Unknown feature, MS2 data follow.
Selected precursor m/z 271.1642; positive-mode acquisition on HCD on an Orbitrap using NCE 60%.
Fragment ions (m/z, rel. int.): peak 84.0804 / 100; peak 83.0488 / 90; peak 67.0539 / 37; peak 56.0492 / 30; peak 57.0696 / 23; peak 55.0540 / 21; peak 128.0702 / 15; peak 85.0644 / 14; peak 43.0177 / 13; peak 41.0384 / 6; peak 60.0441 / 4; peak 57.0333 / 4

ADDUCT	[M+H]+
FORMULA	C13H22N2O4
SMILES	CN(C(=O)N1CCCC(C(=O)O)C1)C1CCOCC1
